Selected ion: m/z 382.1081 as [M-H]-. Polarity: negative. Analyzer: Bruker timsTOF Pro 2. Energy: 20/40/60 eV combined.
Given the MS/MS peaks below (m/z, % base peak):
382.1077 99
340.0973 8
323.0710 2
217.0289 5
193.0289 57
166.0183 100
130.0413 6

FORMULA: C19H18ClN5O2
SMILES: CC(=O)NC(CC(=O)Nc1cc(Cl)ccc1-n1cncn1)c1ccccc1
